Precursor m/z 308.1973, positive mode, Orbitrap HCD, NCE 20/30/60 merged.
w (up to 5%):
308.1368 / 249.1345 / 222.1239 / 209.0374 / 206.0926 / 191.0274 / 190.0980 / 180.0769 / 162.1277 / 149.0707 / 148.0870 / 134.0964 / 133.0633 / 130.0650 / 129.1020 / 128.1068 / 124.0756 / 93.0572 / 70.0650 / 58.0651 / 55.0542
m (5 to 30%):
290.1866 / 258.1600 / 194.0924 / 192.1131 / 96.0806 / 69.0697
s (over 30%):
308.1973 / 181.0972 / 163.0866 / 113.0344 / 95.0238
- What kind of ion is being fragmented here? [M+H]+
- Predicted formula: C16H25N3O3
- Calc. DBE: 6
- Canonical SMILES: COCC1(O)CCN(C(=O)c2ccn(C3CCCC3)n2)CC1
